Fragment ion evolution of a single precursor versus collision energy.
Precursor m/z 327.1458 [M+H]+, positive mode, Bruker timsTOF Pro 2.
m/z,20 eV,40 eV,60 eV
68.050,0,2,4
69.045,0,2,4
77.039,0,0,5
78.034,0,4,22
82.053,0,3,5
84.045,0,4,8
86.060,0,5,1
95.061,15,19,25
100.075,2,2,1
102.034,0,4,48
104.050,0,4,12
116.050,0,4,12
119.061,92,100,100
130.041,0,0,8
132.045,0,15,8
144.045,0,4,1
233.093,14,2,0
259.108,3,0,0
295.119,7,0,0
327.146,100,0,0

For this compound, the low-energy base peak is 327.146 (C17H19N4O3+) and the high-energy base peak is 119.061 (C7H7N2+).
{"fragments": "233.093 C12H13N2O3+, 132.045 C8H6NO+, 119.061 C7H7N2+, 116.050 C8H6N+, 104.050 C7H6N+, 102.034 C7H4N+, 95.061 C5H7N2+, 78.034 C5H4N+", "formula": "C17H18N4O3", "smiles": "COC1CC(c2ncc[nH]2)N(C(=O)COc2ccc(C#N)cc2)C1"}
